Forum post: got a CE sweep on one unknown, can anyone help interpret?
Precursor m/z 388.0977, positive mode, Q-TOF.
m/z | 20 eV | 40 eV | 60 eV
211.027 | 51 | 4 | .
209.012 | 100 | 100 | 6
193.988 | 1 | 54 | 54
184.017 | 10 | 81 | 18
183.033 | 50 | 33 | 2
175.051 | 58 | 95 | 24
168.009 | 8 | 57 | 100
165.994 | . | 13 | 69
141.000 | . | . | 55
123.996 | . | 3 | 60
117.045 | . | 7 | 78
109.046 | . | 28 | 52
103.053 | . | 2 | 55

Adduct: [M+H]+
Formula: C18H15ClFN5O2
Smiles: COc1cc(-n2cnnn2)c(Cl)cc1C(=O)NC1CC1c1cccc(F)c1
